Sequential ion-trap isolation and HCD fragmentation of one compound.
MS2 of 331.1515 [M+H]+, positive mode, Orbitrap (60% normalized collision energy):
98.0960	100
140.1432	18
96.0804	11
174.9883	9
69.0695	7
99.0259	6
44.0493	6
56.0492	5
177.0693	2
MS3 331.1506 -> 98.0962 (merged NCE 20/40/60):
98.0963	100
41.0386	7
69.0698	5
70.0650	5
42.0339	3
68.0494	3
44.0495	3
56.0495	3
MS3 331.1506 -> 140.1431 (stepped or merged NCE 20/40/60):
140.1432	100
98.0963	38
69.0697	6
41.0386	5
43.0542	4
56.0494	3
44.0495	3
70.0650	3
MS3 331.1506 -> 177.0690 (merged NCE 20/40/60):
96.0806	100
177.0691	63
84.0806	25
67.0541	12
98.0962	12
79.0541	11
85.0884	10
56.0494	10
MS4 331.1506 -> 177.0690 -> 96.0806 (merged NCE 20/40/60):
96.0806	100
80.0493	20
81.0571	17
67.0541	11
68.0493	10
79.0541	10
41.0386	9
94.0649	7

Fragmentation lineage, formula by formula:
C15H27N2O2S2+ -(C9H15NO2S2)-> C6H12N+
C15H27N2O2S2+ -(C6H9NO2S2)-> C9H18N+
C15H27N2O2S2+ -(C9H14S)-> C6H13N2O2S+ -(H3NO2S)-> C6H10N+
1. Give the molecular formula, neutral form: C15H26N2O2S2
2. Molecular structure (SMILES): c1(CC)ccc(S(=O)(=O)NCC2CCN(C(C)C)CC2)s1
